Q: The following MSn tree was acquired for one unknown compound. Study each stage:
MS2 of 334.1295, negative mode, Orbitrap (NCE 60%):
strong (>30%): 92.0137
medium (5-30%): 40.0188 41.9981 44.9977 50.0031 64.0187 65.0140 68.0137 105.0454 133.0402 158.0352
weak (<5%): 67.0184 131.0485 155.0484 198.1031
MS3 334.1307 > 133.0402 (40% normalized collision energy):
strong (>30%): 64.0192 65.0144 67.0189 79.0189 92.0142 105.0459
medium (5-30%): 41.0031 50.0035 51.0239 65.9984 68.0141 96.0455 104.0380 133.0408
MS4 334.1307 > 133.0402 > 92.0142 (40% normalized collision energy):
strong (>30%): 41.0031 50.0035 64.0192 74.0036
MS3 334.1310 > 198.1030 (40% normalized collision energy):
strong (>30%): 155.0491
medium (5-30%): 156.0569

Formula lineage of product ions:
C18H16N5O2- -(C11H11N3O)-> C7H5N2O- -(C2H3N)-> C5H2NO-
1. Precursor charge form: [M-H]-
2. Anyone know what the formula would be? C18H17N5O2
3. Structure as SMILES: c12cc(NC(=O)c3cc(-c4ccco4)[nH]n3)ccc1cnn2C(C)C
